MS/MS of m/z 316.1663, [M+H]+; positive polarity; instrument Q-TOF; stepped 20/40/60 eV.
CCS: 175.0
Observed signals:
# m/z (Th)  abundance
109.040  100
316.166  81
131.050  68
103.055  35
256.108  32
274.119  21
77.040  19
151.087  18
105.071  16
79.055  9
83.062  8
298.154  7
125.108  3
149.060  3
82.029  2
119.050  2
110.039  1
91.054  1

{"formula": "C17H21N3O3", "smiles": "Cc1nn(C(C)C)cc1C(=O)NCCc1ccc(C(=O)O)cc1", "name": "4-(2-{[3-methyl-1-(propan-2-yl)-1H-pyrazol-4-yl]formamido}ethyl)benzoic acid"}
